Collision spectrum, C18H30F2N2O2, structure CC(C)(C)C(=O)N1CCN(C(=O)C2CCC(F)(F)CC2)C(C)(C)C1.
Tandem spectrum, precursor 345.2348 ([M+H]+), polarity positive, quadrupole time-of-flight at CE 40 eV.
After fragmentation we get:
abundant (> 30 %): 190.1047 [C9H14F2NO+]; 170.0985; 98.0608 [C5H8NO+]
less abundant (5–30 %): 243.1671 [C13H21F2N2+]; 223.1607 [C13H20FN2+]; 182.1552 [C11H20NO+]; 181.1708 [C11H21N2+]; 156.1388 [C9H18NO+]; 151.1233 [C9H15N2+]; 128.1078 [C7H14NO+]; 98.0974 [C6H12N+]
low abundance (≤ 5 %): 244.1509 [C13H20F2NO+]; 199.1800 [C11H23N2O+]; 126.0724; 119.0675 [C6H9F2+]
Ion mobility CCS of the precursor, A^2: 187.3
